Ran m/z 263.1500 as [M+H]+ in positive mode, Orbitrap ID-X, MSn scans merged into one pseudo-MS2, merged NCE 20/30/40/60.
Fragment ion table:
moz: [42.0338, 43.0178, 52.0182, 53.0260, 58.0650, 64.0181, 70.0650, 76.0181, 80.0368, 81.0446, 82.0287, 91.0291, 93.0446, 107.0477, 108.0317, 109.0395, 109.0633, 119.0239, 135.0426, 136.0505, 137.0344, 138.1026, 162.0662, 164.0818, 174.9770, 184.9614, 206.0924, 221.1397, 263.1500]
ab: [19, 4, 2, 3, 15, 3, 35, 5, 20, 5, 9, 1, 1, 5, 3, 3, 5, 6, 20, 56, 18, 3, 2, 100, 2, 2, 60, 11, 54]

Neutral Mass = 262.1430
Fragments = 206.0924 C10H12N3O2+, 164.0818 C8H10N3O+, 136.0505 C6H6N3O+
Formula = C13H18N4O2
Rdbe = 7
Smiles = CCN(C(C)=O)c1ccc(NC(=O)NC2CC2)cn1
